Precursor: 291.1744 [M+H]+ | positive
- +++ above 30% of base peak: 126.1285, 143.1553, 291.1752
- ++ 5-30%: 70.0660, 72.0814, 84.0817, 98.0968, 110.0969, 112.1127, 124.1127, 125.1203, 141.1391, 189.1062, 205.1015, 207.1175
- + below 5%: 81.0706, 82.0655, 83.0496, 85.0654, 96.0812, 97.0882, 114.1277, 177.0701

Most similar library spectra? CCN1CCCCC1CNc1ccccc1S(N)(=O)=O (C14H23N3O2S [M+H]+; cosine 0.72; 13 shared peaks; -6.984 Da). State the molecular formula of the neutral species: C13H26N2O3S. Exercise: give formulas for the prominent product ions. 205.1015 C8H17N2O2S+; 143.1553 C8H19N2+; 126.1285 C8H16N+; 112.1127 C7H14N+; 110.0969 C7H12N+; 98.0968 C6H12N+; 84.0817 C5H10N+; 72.0814 C4H10N+. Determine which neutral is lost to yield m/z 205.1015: C5H10O. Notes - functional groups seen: tertiary amine; sulfonamide; piperidine. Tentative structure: C(NS(=O)(=O)C1CCOC1C)C1CCCN(CC)C1. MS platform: Bruker timsTOF Pro 2. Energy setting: 40 eV. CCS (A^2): 170.1.
